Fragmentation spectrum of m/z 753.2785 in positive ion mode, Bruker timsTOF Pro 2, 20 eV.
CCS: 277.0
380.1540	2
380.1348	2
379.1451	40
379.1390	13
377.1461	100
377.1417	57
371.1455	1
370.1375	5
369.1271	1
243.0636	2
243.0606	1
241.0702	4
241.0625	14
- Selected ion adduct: [2M+H]+
- Candidate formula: C17H23ClF2N2O3
- Peak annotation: 241.0625 C12H14ClO3+
- Please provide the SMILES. CCCOc1c(Cl)cc(C(=O)N2CCNCC2C(F)F)cc1OCC
